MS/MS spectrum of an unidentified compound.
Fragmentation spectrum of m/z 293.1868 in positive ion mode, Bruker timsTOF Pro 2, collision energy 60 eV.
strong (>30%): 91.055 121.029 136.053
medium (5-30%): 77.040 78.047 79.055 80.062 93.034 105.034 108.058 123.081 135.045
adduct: [M+H]+
formula: C16H24N2O3
smiles: CNCC1CCN(C(=O)c2cc(OC)c(C)c(OC)c2)C1
